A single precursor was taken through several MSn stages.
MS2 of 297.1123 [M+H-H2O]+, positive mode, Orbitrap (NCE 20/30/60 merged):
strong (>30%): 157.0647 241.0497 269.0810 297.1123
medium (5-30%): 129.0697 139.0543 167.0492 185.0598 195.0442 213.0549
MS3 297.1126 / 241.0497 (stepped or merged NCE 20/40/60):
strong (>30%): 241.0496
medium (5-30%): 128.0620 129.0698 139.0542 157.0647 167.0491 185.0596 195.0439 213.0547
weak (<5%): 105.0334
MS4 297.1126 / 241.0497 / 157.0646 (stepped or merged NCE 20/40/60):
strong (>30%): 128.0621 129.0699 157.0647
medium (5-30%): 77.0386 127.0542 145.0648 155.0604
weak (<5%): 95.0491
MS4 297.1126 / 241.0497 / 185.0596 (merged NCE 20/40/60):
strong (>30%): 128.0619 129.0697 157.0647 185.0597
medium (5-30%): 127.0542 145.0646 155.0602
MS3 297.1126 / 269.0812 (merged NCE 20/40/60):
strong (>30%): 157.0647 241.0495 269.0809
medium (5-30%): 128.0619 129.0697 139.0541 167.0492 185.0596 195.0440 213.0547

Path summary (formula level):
C18H17O4+, minus C4H8 gives C14H9O4+, minus C3O3 gives C11H9O+
C18H17O4+, minus C4H8 gives C14H9O4+, minus C2O2 gives C12H9O2+
C18H17O4+, minus C2H4 gives C16H13O4+
Give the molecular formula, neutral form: C18H18O5. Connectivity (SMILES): O=C(c1ccc(OCC)c(OCC)c1)c1ccccc1C(=O)O. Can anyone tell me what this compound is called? 2-(3,4-diethoxybenzoyl)benzoic Acid.
